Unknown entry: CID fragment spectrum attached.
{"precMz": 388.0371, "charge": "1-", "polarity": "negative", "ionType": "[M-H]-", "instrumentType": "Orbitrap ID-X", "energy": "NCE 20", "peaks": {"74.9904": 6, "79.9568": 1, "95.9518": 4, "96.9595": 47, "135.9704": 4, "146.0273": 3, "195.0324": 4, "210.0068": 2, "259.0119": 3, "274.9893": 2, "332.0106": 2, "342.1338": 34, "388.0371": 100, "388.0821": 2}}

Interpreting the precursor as [M-H]- gives M = 388.0371 + 1.0073, i.e. 389.0444 Da.
With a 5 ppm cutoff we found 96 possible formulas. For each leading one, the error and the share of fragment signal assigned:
C12H12FN5O7S +0.6 ppm, 69%
C13H16N3O7PS -0.7 ppm, 69%
C11H19NO10S2 -1.7 ppm, 69%
Tie-break: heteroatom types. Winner C11H19NO10S2 (-1.7 ppm, RDBE 3); runner-up C12H12FN5O7S needs more element kinds.
Main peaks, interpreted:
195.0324 C6H11O5S-, loss of C5H7NO5S
135.9704 C2H2NO4S-, loss of C9H16O6S
96.9595 HO4S-, loss of C11H17NO6S; hydrogen sulfate
95.9518 O4S-, loss of C11H18NO6S
74.9904 C2H3OS-, loss of C9H15NO9S
Structural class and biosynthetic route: Amino acids and Peptides / Amino acid glycosides
Which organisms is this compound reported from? Brassica napus, Brassica oleracea and others
Our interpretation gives Progoitrin (C11H19NO10S2): C=CC(O)CC(=NOS(=O)(=O)O)SC1OC(CO)C(O)C(O)C1O
The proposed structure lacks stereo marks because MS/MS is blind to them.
